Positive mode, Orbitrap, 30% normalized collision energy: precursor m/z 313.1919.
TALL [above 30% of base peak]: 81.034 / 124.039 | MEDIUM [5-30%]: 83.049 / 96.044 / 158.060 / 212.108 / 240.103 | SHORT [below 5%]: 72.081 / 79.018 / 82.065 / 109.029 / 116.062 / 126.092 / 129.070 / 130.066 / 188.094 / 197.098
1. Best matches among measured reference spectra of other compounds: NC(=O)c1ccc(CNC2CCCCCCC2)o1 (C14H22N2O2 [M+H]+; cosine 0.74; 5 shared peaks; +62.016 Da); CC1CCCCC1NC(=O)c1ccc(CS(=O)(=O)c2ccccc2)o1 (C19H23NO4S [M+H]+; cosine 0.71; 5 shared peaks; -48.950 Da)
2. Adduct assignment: [M+H]+
3. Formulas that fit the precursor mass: C12H24N8S (+0.5 ppm), C17H29O3P (-2.6 ppm), C19H24N2O2 (+2.7 ppm), C11H28N4O4S (+4.8 ppm); 14 CHNOPSFCl formulas within 5 ppm
4. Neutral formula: C19H24N2O2
5. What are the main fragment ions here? 240.103 C15H14NO2+, 212.108 C14H14NO+, 158.060 C10H8NO+, 126.092 C7H12NO+, 124.039 C6H6NO2+, 96.044 C5H6NO+, 83.049 C5H7O+, 81.034 C5H5O+
6. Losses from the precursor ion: C4H11N (diethylamine) to 240.103
7. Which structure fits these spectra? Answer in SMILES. c12ccccc1CC(NC(=O)c1ccc(CN(CC)CC)o1)C2
